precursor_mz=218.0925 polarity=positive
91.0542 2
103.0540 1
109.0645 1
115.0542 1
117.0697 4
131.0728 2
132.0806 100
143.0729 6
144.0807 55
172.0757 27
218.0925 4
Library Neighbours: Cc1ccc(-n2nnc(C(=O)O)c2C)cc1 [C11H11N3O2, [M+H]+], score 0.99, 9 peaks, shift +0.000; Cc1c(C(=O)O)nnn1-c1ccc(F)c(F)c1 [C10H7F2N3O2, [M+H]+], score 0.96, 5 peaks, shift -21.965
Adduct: [M+H]+
Neutral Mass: 217.0851
Formula: C11H11N3O2
Precursor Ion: C11H12N3O2+
Smiles: Cc1cccc(-n2nnc(C(=O)O)c2C)c1
Instrument: Orbitrap ID-X
Collision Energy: NCE 30%
